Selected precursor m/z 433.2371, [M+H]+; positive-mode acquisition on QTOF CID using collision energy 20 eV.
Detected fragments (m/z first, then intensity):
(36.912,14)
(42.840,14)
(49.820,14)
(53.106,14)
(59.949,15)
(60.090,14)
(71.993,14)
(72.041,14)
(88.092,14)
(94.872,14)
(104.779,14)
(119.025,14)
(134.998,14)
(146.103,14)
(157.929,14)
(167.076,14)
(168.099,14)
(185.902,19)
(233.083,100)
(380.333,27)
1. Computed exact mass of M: 432.2292
2. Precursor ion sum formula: C23H34ClN4O2+
3. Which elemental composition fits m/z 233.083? C13H14ClN2+
4. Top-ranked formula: C23H33ClN4O2
5. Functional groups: secondary amine, tertiary amine, benzene ring, morpholine, pyrazole, aryl chloride
6. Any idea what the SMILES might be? Cc1nn(Cc2ccccc2Cl)c(C)c1CNCC(C1CCOC1)N1CCOCC1
